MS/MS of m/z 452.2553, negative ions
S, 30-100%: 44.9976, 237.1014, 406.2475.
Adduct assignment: [M+HCOO]-
What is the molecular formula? C25H33N3O2
Groups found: amide; benzene ring; pyridine
2D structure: CC(C)C1CCC(C(=O)NC(Cc2ccccc2)C(=O)NCc2ccccn2)CC1
Instrument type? Orbitrap ID-X
Which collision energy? NCE 20
